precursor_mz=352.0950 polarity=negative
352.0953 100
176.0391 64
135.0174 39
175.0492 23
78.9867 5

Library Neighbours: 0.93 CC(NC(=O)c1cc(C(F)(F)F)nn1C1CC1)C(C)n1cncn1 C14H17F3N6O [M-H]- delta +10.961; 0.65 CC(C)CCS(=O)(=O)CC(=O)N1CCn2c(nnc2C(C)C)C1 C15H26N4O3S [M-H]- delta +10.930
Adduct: [M-H]-
Candidate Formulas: C13H18F3N3O3S (+0.5 ppm), C13H21FNO7P (-4.8 ppm), C13H24ClN3O2S2 (+6.9 ppm), C11H17F6N3OS (+7.4 ppm); 92 CHNOPSFCl formulas within 10 ppm
Formula: C13H18F3N3O3S
Precursor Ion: C13H17F3N3O3S-
Fragments: 176.0391 C6H10NO3S-, 175.0492 C7H6F3N2-, 135.0174 C4H2F3N2-, 78.9867 CH3O2S-
Groups: amide, sulfone, pyrazole, trifluoromethyl
Smiles: CC(CCS(C)(=O)=O)NC(=O)c1cc(C(F)(F)F)nn1C1CC1
Name: 1-cyclopropyl-N-(4-methanesulfonylbutan-2-yl)-3-(trifluoromethyl)-1H-pyrazole-5-carboxamide
Instrument: Bruker timsTOF Pro 2
Collision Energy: 20 eV
Ccs: 178.2
